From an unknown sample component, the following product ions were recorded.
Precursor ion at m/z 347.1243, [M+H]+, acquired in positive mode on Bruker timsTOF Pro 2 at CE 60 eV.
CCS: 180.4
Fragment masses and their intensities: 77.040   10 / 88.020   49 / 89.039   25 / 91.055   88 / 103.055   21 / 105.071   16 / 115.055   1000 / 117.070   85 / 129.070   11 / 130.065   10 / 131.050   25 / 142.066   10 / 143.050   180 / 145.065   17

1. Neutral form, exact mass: 346.1163
2. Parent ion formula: C15H21F2N2O3S+
3. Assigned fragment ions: 143.050 C10H7O+; 117.070 C9H9+; 115.055 C9H7+; 88.020 C3H3FNO+
4. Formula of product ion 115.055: C9H7+
5. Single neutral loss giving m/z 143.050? C5H14F2N2O2S
6. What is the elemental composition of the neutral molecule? C15H20F2N2O3S
7. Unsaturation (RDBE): 6
8. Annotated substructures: amide, sulfonamide, benzene ring
9. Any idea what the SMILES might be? CCCN(CC(F)F)C(=O)c1cc2c(c(S(N)(=O)=O)c1)CCC2
